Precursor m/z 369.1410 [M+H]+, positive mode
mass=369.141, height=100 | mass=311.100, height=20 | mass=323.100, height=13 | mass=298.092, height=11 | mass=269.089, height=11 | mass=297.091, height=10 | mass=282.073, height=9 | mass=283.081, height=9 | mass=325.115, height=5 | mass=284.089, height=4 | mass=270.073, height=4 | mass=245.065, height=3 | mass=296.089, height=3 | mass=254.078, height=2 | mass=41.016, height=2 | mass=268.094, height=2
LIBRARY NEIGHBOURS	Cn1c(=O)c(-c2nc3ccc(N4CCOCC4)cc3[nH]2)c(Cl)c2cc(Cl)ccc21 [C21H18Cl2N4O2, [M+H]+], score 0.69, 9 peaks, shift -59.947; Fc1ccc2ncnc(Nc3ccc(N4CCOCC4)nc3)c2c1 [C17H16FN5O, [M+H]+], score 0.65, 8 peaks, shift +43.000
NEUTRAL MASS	368.1336
CANDIDATE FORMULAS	C21H18F2N2O2 (+0.2 ppm), C16H24N4O2S2 (-0.9 ppm), C12H21FN4O8 (-1.7 ppm), C18H22ClF5 (+1.9 ppm), C17H27Cl2FO3 (+4.3 ppm); 51 CHNOPSFCl formulas within 5 ppm
FORMULA	C21H18F2N2O2
GROUPS	phenol; aniline nitrogen; benzene ring; pyridine; morpholine; aryl fluoride
SMILES	N1(c2ccc(-c3ccncc3-c3cc(F)c(O)c(F)c3)cc2)CCOCC1
INSTRUMENT	Orbitrap ID-X
COLLISION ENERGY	stepped or merged NCE 20/60/75
